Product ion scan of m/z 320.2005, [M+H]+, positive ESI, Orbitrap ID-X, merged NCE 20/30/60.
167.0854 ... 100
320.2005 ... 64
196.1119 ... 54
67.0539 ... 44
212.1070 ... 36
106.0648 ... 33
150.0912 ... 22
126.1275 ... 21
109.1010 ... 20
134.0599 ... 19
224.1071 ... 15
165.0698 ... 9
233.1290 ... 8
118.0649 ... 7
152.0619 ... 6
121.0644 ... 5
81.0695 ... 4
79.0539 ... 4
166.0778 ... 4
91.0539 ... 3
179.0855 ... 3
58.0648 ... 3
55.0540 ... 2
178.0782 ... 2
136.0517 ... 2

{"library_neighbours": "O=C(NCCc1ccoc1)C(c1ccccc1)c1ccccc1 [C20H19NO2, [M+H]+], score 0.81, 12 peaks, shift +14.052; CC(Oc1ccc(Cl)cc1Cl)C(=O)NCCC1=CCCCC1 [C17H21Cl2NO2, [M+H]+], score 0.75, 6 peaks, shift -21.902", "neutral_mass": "319.1936", "formula": "C22H25NO", "fragments": "212.1070 C14H14NO+; 196.1119 C14H14N+; 167.0854 C13H11+; 106.0648 C7H8N+; 67.0539 C5H7+", "smiles": "O=C(NCCC1=CCCCC1)C(c1ccccc1)c1ccccc1"}
